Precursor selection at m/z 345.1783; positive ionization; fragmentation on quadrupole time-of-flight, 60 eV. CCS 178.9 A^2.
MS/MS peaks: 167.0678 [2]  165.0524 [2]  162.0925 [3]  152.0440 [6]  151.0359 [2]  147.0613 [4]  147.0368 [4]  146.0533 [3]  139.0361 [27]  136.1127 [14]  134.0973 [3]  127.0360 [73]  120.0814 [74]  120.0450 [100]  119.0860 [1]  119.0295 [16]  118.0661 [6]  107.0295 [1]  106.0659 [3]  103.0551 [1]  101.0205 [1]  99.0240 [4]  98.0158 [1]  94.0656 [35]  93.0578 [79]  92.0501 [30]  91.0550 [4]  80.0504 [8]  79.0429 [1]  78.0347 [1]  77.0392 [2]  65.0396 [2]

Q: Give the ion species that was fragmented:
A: [M+H]+
Q: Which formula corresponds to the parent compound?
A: C20H22F2N2O
Q: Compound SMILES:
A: CC(C)C(C(=O)NCC1(c2ccc(F)cc2F)CC1)c1ccncc1
